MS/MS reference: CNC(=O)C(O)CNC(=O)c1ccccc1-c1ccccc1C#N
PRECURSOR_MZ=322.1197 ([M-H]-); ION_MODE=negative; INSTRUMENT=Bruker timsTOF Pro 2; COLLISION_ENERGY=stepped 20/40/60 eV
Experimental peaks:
{"m_z": [86.025,117.066,166.066,194.062,205.053,208.077,218.062,236.073,277.099,291.078,295.110,322.120], "abundance": [0.197,0.024,0.023,1.000,0.025,0.085,0.024,0.044,0.099,0.041,0.147,0.074], "ion": ["C3H4NO2-","C4H9N2O2-","C12H8N-","C13H8NO-","C14H7NO-","C14H10NO-","C15H8NO-","C15H10NO2-","C17H13N2O2-","C17H11N2O3-","C17H15N2O3-","C18H16N3O3-"]}
CCS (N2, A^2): 175.4
